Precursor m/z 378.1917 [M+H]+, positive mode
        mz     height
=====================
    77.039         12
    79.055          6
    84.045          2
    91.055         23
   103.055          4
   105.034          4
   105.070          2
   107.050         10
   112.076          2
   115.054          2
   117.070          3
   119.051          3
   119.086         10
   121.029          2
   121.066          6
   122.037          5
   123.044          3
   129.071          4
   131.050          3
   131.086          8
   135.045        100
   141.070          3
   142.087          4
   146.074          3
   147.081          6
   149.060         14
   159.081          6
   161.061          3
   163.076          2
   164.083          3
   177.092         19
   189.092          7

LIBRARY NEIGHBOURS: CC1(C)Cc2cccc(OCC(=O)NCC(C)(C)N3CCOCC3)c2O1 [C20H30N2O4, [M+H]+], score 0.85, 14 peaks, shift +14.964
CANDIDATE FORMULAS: C20H27NO6 (+1.6 ppm), C14H28F4N3O2P (-2.9 ppm), C14H28FN7S2 (+3.3 ppm), C19H22F3N5 (+4.5 ppm); 60 CHNOPSFCl formulas within 10 ppm
FORMULA: C20H27NO6
GROUPS: carboxylic acid, amide, benzene ring
SMILES: CC1(C)Cc2cccc(OCC(=O)N(CCC(=O)O)C3CCOCC3)c2O1
INSTRUMENT: Bruker timsTOF Pro 2
COLLISION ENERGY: 60 eV
CCS: 191.6
